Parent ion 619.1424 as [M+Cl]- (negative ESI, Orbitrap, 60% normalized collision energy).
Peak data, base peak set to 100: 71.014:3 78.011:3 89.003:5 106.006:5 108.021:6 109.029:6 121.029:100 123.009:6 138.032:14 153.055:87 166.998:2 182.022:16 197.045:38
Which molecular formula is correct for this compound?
C26H32O15
Assigned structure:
COc1cc(C(=O)OCC2(O)COC(OC3C(Oc4ccc(O)cc4)OC(CO)C(O)C3O)C2O)cc(OC)c1O
What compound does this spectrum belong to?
Seguinoside F
